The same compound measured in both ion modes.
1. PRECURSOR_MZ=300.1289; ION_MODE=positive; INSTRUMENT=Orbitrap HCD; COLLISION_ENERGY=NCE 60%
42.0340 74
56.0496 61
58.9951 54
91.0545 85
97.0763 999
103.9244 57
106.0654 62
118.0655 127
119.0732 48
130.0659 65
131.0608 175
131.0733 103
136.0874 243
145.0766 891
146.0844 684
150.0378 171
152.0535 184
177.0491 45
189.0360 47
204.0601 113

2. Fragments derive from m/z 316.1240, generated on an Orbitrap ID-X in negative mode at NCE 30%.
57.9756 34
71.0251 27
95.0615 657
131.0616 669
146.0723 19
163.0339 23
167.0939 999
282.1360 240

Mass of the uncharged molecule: 317.1322 from 300.1289 as [M+H-H2O]+; 317.1313 from 316.1240 as [M-H]-.
Molecular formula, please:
C15H19N5OS
For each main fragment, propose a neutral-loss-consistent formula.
from the [M+H-H2O]+ precursor, 204.0601 C10H10N3S+, 152.0535 C8H10NS+, 150.0378 C8H8NS+, 136.0874 C7H10N3+, 97.0763 C5H9N2+
Structure, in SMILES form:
Cc1cccc(NC(=S)NNC(=O)Cn2nc(C)cc2C)c1
